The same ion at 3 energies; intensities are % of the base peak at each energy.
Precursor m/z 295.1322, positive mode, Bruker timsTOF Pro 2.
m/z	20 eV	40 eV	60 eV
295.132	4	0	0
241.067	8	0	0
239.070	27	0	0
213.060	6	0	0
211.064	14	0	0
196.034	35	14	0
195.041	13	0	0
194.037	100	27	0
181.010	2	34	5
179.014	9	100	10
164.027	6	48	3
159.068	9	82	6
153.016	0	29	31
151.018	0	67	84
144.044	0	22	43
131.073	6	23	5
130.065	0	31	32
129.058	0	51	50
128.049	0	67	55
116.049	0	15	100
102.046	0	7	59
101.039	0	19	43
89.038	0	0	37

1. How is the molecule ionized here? [M+H]+
2. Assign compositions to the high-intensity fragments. 239.070 C10H12ClN4O+, 89.038 C7H5+
3. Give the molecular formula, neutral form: C14H19ClN4O
4. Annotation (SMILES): COc1ccc(Cl)c(-n2cc(CNC(C)(C)C)nn2)c1
5. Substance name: tert-butyl({[1-(2-chloro-5-methoxyphenyl)-1H-1,2,3-triazol-4-yl]methyl})amine
